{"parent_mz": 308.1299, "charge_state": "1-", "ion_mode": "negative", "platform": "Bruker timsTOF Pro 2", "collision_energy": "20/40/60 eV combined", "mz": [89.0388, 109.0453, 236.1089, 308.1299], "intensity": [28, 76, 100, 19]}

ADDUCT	[M-H]-
NEUTRAL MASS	309.1376
FORMULA	C16H20FNO4
PRECURSOR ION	C16H19FNO4-
SMILES	Cc1ccc(F)c(C(=O)N(CCC(=O)O)CC2CCCO2)c1
